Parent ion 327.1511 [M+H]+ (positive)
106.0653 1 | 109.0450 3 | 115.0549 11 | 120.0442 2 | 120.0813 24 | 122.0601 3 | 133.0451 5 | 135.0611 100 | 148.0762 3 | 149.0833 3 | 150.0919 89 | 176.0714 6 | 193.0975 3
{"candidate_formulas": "C16H20F2N2O3 (-1.2 ppm), C19H19FN2O2 (+2.4 ppm), C19H22N2OS (-4.5 ppm), C17H18F4N2 (+9.8 ppm); 44 CHNOPSFCl formulas within 10 ppm", "formula": "C19H19FN2O2", "precursor_ion": "C19H20FN2O2+", "fragments": "176.0714 C10H10NO2+, 135.0611 C9H8F+, 120.0813 C8H10N+", "smiles": "c1c(C(=O)NC2CCc3cc(F)ccc32)ccc2c1N(C)CCO2", "instrument": "Bruker timsTOF Pro 2", "collision_energy": "40 eV", "ccs": "180.7"}
